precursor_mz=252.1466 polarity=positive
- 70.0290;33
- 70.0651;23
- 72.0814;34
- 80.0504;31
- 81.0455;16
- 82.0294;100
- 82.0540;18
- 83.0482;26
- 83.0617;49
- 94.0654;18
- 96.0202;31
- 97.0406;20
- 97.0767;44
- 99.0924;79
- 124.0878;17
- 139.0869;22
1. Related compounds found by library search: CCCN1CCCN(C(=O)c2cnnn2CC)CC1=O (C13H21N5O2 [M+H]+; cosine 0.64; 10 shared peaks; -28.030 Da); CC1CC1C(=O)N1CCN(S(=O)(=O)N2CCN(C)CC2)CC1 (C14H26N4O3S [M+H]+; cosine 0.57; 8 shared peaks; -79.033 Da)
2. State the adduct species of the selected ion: [M+H]+
3. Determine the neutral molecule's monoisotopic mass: 251.1382
4. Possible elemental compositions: C8H18FN5O3 (-0.2 ppm), C9H22N3O3P (-2.2 ppm), C11H17N5O2 (+4.4 ppm), C8H21N5O2S (-9.0 ppm); 8 CHNOPSFCl formulas within 10 ppm
5. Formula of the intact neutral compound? C11H17N5O2
6. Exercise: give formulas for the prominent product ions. 99.0924 C5H11N2+, 97.0767 C5H9N2+, 96.0202 C3H2N3O+, 83.0617 C4H7N2+, 82.0294 C4H4NO+, 80.0504 C5H6N+, 72.0814 C4H10N+, 70.0290 C3H4NO+
7. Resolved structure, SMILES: CCn1nncc1C(=O)N1CC(=O)N(C)C(C)C1
8. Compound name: 4-(1-ethyl-1H-1,2,3-triazole-5-carbonyl)-1,6-dimethylpiperazin-2-one
9. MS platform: Bruker timsTOF Pro 2
10. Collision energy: 60 eV
